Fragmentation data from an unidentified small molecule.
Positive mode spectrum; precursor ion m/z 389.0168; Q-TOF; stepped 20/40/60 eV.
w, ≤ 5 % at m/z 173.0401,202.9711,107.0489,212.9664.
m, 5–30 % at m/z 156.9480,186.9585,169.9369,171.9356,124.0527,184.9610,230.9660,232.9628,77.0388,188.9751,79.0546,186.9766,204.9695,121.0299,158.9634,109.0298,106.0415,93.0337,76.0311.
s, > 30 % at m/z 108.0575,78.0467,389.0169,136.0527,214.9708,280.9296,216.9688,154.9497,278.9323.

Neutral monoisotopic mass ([M+H]+): 389.0168 - 1.0073 = 388.0095 Da
Allowing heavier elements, C14H17BrN2O4S fits at +0.7 ppm (RDBE 7).
Product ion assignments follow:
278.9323 C8H8BrO4S+, loss of C6H10N2
214.9708 C8H8BrO2+, loss of C6H10N2O2S
184.9610 C7H6BrO+, loss of C7H12N2O3S
169.9369 C6H3BrO+, loss of C8H15N2O3S
154.9497 C6H4Br+, loss of C8H14N2O4S
136.0527 C8H8O2+, loss of C6H10BrN2O2S
108.0575 C7H8O+, loss of C7H10BrN2O3S
The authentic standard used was 1-(4-bromo-2,5-dimethoxybenzenesulfonyl)-2-(propan-2-yl)-1H-imidazole, C14H17BrN2O4S, SMILES COc1cc(S(=O)(=O)n2ccnc2C(C)C)c(OC)cc1Br.
